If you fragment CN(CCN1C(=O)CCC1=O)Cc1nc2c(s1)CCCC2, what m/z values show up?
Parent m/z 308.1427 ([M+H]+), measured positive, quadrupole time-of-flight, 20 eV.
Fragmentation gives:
308.143 = 0.658 <C15H22N3O2S+>, 169.097 = 0.101 <C8H13N2O2+>, 157.098 = 0.073 <C7H13N2O2+>, 152.053 = 1.000 <C8H10NS+>, 126.055 = 0.028 <C6H8NO2+>
Collision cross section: 168.6
